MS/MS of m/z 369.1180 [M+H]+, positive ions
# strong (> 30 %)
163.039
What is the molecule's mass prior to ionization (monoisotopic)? 368.1107
Elemental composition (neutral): C17H20O9
What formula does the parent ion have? C17H21O9+
Diagnostic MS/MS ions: 163.039 = caffeoyl acylium
Deduced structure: COC(=O)C1(O)CC(O)C(O)C(OC(=O)C=Cc2ccc(O)c(O)c2)C1
What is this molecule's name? Methyl chlorogenate
MS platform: Orbitrap ID-X
Which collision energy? NCE 15%
